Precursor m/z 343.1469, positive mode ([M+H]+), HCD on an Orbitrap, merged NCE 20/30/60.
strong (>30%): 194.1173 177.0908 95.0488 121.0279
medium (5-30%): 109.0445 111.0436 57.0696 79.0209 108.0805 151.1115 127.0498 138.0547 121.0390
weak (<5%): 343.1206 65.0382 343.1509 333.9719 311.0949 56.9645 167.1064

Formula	C19H22N2O2S
Smiles	CCCCOc1cccc(C(=O)NC(=S)Nc2ccc(C)cc2)c1
Name	3-butoxy-N-[(4-methylphenyl)carbamothioyl]benzamide
